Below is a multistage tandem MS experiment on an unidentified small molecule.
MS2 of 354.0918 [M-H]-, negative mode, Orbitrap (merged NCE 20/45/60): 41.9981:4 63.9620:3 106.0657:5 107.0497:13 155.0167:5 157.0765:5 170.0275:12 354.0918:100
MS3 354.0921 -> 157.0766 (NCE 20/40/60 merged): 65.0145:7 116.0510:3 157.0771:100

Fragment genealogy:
C18H16N3O3S- -(C8H7NO3S)-> C10H9N2-
Deduce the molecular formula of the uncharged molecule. C18H17N3O3S. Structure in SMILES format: Cc1ccc(S(=O)(=O)NC(=O)c2ccn(Cc3ccccc3)n2)cc1.
